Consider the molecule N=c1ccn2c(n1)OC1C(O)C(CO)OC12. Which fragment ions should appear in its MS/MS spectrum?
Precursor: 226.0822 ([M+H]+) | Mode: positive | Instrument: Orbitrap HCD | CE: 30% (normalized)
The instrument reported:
#m/e	Rel. Int.	annotation
112.051	3	C4H6N3O+
135.055	6	C7H7N2O+
150.066	3	C7H8N3O+
162.066	4	C8H8N3O+
178.061	100	C8H8N3O2+
226.082	15	C9H12N3O4+
